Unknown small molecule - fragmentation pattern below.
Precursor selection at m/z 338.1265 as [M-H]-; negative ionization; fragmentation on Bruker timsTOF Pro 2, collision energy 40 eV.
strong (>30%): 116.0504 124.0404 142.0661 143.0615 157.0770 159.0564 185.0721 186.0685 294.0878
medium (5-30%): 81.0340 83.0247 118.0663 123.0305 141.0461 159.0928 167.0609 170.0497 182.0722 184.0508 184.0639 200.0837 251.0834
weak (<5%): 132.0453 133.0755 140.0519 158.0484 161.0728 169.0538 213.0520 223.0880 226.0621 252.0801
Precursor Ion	C17H16N5O3-
Formula	C17H17N5O3
Rdbe	12
Groups	amide, benzene ring, furan
Smiles	Cc1occc1C(=O)NC(C)c1ccc(-n2cc(C(N)=O)nn2)cc1
